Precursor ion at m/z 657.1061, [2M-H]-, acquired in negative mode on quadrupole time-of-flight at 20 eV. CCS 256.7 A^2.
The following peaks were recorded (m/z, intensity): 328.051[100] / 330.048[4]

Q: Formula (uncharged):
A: C16H12ClN3O3
Q: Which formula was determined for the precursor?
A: C32H23Cl2N6O6-
